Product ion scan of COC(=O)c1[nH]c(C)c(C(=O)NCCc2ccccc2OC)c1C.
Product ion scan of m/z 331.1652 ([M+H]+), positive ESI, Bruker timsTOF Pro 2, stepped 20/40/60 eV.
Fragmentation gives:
Strong: [148.0399 [C8H6NO2+]	180.0668 [C9H10NO3+]]
Medium: [135.0809 [C9H11O+]]
Weak: [79.0186	92.0502 [C6H6N+]	105.0704 [C8H9+]	166.0505 [C8H8NO3+]	299.1402 [C17H19N2O3+]]
CCS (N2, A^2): 180.4
